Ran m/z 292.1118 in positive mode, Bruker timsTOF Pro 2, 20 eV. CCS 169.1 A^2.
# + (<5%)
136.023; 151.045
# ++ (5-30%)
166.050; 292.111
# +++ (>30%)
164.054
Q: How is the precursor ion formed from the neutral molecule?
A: [M+H]+
Q: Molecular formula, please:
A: C14H17N3O2S
Q: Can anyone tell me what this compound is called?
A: 4-[2-(3,4-dihydro-2H-1,4-benzothiazin-4-yl)acetyl]piperazin-2-one
Q: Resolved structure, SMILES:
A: O=C1CN(C(=O)CN2CCSc3ccccc32)CCN1
